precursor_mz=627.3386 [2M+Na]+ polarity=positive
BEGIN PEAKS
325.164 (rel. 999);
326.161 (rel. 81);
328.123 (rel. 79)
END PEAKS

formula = C16H22N4O2
fragments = 325.164 C16H22N4NaO2+
instrument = Bruker timsTOF Pro 2
collision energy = stepped 20/40 eV
